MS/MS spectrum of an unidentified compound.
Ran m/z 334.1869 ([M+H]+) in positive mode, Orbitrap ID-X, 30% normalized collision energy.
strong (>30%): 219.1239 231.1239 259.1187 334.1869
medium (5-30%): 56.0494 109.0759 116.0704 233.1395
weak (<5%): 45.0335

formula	C16H23N5O3
smiles	CCc1cc(=O)n(CC(=O)NCCOC)c(-n2nc(C)cc2C)n1
